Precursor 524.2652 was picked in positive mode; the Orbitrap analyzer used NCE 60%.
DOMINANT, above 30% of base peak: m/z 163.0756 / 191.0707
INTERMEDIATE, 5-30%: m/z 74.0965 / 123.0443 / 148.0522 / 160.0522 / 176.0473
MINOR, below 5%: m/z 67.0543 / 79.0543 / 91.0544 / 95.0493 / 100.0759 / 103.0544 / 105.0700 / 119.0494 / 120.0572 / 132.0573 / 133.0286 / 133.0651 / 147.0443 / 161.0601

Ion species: [M+H]+
Which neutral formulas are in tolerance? C22H45Cl2F2N3O2S (+0.3 ppm), C30H37NO7 (+1.8 ppm), C20H44ClF2N5O2S2 (-2.6 ppm), C18H38ClF4N9S (-3.1 ppm), C24H46NO5PS2 (+4.6 ppm); 114 CHNOPSFCl formulas within 5 ppm
Which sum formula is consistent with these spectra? C30H37NO7
Annotate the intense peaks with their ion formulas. 191.0707 C11H11O3+; 163.0756 C10H11O2+; 74.0965 C4H12N+
Structural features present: amide, ketone, methoxy, benzene ring
What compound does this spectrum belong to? TML-6
What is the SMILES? CCN(CC)C(=O)CC(C)(C(=O)C=Cc1ccc(OC)c(OC)c1)C(=O)C=Cc1ccc(OC)c(OC)c1
